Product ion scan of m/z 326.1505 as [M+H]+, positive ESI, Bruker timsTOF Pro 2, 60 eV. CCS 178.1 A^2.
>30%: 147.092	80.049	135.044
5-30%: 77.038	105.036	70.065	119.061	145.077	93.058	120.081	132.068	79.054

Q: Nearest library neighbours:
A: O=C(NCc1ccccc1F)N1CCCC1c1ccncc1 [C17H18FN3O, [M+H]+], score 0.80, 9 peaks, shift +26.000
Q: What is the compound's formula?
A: C18H19N3O3
Q: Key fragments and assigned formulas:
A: 147.092 C9H11N2+, 135.044 C8H7O2+, 80.049 C5H6N+
Q: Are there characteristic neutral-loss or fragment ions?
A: 135.044 = methylenedioxybenzyl or methoxybenzoyl; 77.038 = phenyl; 70.065 = pyrrolinium (proline/pyrrolidine immonium)
Q: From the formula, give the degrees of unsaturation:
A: 11
Q: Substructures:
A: urea, benzene ring, pyridine, pyrrolidine
Q: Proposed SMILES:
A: O=C(NCc1ccc2c(c1)OCO2)N1CCCC1c1ccncc1
